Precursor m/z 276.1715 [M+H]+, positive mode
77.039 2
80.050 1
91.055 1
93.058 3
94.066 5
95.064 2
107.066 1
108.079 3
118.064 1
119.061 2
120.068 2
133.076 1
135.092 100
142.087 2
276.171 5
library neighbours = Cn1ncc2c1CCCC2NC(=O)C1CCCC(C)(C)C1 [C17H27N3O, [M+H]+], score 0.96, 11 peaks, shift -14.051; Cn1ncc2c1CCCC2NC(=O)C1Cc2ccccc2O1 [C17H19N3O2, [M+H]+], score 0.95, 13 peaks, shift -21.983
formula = C15H21N3O2
fragments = 135.092 C8H11N2+; 94.066 C6H8N+
smiles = Cn1ncc2c1CCCC2NC(=O)C1CC12CCOC2
instrument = Bruker timsTOF Pro 2
collision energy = 20/40/60 eV combined
ccs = 165.8
